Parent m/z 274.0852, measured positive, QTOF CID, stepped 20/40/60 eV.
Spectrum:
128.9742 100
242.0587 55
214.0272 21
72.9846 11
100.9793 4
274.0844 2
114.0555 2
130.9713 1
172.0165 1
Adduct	[M+H]+
Formula	C12H16ClNO4
Precursor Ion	C12H17ClNO4+
Smiles	COCCC1COCCN1C(=O)c1ccc(Cl)o1
